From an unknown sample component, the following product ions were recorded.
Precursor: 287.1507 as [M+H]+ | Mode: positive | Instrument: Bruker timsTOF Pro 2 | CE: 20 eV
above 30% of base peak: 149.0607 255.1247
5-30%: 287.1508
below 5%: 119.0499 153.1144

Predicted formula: C15H18N4O2
Q: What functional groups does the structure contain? amide, methoxy, benzene ring
What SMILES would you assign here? COCc1ccccc1C(=O)Nc1nnc2n1CCCC2
